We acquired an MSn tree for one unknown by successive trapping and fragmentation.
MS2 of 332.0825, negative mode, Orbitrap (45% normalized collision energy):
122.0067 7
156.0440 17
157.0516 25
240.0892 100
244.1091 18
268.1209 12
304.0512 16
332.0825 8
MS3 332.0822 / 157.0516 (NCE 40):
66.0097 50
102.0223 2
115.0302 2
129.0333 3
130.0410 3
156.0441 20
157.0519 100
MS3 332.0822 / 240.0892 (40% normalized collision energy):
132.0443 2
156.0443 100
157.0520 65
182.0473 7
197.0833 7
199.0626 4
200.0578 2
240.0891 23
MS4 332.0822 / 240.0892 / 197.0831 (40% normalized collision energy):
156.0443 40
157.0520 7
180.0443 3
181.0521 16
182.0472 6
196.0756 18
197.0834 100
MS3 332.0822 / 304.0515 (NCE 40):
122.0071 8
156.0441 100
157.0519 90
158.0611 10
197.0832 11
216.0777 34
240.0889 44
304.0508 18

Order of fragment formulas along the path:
C14H14N5O3S-, minus C6H9NO3S gives C8H5N4-
C14H14N5O3S-, minus C2H4O2S gives C12H10N5O-, minus CHNO gives C11H9N4-
C14H14N5O3S-, minus C2H4 gives C12H10N5O3S-
Q: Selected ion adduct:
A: [M-H]-
Q: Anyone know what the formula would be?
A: C14H15N5O3S
Q: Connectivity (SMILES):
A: c1cc(C(=O)NC2(C)CCC2)cc2c1-n1ncnc1NS2(=O)=O
